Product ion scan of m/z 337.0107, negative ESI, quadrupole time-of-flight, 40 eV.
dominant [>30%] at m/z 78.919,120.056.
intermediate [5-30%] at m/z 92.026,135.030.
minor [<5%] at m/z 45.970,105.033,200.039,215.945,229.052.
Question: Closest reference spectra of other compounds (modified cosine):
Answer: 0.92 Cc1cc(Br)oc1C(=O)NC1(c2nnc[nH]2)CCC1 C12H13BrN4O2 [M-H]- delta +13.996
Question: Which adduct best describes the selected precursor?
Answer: [M-H]-
Question: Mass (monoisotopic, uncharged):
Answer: 338.0179
Question: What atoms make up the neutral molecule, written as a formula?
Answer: C13H12BrFN4O
Question: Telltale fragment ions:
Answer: 78.919 = bromide
Question: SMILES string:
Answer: O=C(NC1(c2nnc[nH]2)CCC1)c1ccc(F)cc1Br
Question: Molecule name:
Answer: 2-bromo-4-fluoro-N-[1-(4H-1,2,4-triazol-3-yl)cyclobutyl]benzamide
